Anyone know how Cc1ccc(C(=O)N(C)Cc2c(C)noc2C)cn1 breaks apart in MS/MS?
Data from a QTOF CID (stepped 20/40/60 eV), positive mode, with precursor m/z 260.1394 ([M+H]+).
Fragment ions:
over 30% | 151.088 / 260.140
5 to 30% | 92.051 / 93.058 / 94.066 / 110.061 / 120.045 / 122.061 / 133.077 / 149.072
up to 5% | 78.035 / 217.098
Ion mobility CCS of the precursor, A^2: 160.6
